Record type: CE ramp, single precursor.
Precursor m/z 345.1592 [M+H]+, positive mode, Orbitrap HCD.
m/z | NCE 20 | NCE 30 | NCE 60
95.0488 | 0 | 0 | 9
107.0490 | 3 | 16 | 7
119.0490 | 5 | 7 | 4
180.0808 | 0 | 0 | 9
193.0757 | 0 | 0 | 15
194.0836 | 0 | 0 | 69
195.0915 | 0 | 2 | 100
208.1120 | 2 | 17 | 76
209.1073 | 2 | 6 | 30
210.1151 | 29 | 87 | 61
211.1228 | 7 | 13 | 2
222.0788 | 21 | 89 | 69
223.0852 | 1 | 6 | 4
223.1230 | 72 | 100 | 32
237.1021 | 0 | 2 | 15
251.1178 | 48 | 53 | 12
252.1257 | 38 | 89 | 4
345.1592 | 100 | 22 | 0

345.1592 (C22H21N2O2+) rules the low-energy spectrum, and 195.0915 (C13H11N2+) rules the high-energy one.
1. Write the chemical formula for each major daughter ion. 252.1257 C16H16N2O+; 251.1178 C16H15N2O+; 237.1021 C15H13N2O+; 223.1230 C15H15N2+; 222.0788 C14H10N2O+; 211.1228 C14H15N2+; 210.1151 C14H14N2+; 209.1073 C14H13N2+
2. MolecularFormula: C22H20N2O2
3. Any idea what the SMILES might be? CCn1c2ccccc2c2cc(NC(=O)COc3ccccc3)ccc21
